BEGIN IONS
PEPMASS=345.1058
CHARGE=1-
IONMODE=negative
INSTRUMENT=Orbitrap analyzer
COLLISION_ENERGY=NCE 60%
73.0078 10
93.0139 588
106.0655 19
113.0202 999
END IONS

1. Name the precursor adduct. [M-H]-
2. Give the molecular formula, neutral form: C18H16F2N2O3
3. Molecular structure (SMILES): Cc1ccc(N2CC(CNC(=O)c3c(F)cccc3F)OC2=O)cc1
